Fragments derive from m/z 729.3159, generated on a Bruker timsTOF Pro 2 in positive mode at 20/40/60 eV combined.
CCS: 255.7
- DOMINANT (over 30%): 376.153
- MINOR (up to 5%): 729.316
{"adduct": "[2M+Na]+", "formula": "C21H23NO4"}
